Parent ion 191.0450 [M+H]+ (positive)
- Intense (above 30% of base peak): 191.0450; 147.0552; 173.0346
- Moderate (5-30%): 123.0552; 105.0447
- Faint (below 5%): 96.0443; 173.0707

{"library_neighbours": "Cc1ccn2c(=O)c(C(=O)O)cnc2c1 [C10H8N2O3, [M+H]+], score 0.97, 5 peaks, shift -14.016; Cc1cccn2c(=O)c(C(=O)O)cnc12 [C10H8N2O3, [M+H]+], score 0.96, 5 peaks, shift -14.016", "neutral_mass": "190.0378", "candidate_formulas": "C7H8F2N2S (+0.5 ppm), C9H6N2O3 (-0.6 ppm), C6H10ClF3O (+2.6 ppm), C5H10F3O2P (+3.5 ppm)", "formula": "C9H6N2O3", "rdbe": "8", "smiles": "O=C(O)c1cnc2ccccn2c1=O", "name": "4-Oxo-4H-pyrido[1,2-a]pyrimidine-3-carboxylic acid", "instrument": "Orbitrap ID-X", "collision_energy": "NCE 20%"}
